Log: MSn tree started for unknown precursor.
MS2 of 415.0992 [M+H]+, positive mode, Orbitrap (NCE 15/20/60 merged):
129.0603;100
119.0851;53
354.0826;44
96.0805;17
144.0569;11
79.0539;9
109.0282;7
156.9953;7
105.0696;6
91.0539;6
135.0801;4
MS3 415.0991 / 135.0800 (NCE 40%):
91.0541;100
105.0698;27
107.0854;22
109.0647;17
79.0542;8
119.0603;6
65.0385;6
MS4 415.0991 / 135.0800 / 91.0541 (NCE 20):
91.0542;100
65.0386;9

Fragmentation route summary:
C17H23N2O6S2+, minus C8H12N2O5S2 gives C9H11O+, minus C2H4O gives C7H7+
FORMULA: C17H22N2O6S2
CLASS: Benzenoids > Benzene and substituted derivatives
SMILES: CC1(C)SCCN(S(=O)(=O)c2ccc(OCC#CCO)cc2)C1C(=O)NO
NAME: Apratastat
